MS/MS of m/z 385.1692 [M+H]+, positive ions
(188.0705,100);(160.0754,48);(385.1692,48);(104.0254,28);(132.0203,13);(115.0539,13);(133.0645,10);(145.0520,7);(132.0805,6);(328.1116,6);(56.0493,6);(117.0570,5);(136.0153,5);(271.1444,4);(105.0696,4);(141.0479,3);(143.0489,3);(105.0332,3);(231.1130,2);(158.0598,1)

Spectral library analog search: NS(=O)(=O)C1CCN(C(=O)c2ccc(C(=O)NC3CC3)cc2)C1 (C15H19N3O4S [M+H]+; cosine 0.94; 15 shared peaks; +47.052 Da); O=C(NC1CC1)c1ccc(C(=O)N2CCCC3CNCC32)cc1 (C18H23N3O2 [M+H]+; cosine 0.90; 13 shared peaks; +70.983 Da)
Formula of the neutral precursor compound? C20H24N4O2S
Assign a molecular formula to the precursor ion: C20H25N4O2S+
Write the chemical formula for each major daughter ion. 328.1116 C17H18N3O2S+, 271.1444 C16H19N2O2+, 188.0705 C11H10NO2+, 160.0754 C10H10NO+, 145.0520 C9H7NO+, 132.0805 C9H10N+, 117.0570 C8H7N+, 56.0493 C3H6N+
Propose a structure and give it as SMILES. Cc1csc(N2CCN(C(=O)c3ccc(C(=O)NC4CC4)cc3)CC2C)n1
Which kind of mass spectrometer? Orbitrap ID-X
Which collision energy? NCE 20/45/60 merged
